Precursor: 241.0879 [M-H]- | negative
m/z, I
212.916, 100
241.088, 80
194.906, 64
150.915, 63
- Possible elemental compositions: C8H20ClN2O2P (+0.3 ppm), C7H16ClFN4O2 (+2.5 ppm), C15H14O3 (+3.6 ppm); 9 CHNOPSFCl formulas within 5 ppm
- Determine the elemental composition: C15H14O3
- Instrument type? Orbitrap ID-X
- CE: NCE 20%
